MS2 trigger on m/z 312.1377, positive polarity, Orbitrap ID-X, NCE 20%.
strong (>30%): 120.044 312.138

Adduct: [M+H]+
Formula: C14H21N3O3S
Precursor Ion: C14H22N3O3S+
Groups: amide, sulfonamide, pyridine, piperidine
Smiles: Cc1ncccc1C(=O)NCC1CCN(S(C)(=O)=O)CC1
